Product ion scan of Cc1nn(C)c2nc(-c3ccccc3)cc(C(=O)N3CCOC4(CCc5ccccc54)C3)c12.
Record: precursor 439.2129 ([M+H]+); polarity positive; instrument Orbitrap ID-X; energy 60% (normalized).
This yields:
{"ms2": [[56.049,4,"C3H6N+"],[91.054,3,"C7H7+"],[128.062,13,"C10H8+"],[129.070,32,"C10H9+"],[140.049,11,"C10H6N+"],[145.065,3,"C10H9O+"],[154.065,4,"C11H8N+"],[181.076,6],[207.079,7,"C13H9N3+"],[208.087,6,"C13H10N3+"],[221.095,3],[222.103,100,"C14H12N3+"],[223.111,31],[224.118,69,"C14H14N3+"],[237.126,12],[238.134,5],[250.098,6,"C15H12N3O+"],[250.133,3],[265.145,5,"C16H17N4+"],[279.124,5,"C16H15N4O+"]]}
